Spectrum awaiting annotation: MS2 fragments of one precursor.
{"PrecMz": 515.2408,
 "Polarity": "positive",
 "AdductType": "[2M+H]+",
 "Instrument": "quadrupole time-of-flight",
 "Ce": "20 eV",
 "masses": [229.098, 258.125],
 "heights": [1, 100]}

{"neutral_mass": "257.1164", "precursor_ion": "C28H31N6O4+", "fragments": "258.125 C14H16N3O2+", "formula": "C14H15N3O2", "rdbe": "9", "groups": "amide, lactam, benzene ring, indole", "smiles": "Cc1cc2cc(NC(=O)C3CNC(=O)C3)ccc2[nH]1"}
